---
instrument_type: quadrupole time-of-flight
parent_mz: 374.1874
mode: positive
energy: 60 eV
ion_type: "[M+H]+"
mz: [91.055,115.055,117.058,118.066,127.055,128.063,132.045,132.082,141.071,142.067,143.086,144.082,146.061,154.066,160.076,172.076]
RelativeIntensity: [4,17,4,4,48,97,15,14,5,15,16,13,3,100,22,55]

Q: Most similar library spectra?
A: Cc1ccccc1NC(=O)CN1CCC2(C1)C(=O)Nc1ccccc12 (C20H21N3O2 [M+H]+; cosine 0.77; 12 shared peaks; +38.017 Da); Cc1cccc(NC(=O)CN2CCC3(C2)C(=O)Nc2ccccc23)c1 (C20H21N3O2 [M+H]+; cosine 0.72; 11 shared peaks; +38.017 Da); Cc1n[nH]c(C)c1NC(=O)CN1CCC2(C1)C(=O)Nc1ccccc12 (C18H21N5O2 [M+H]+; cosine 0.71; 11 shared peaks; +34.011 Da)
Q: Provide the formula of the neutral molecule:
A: C23H23N3O2
Q: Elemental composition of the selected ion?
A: C23H24N3O2+
Q: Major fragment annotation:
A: 172.076 C11H10NO+, 154.066 C11H8N+, 128.063 C10H8+
Q: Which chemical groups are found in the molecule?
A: lactam, urea, benzene ring, pyrrolidine
Q: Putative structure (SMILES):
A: O=C(NCC1C2Cc3ccccc3C12)N1CCC2(C1)C(=O)Nc1ccccc12
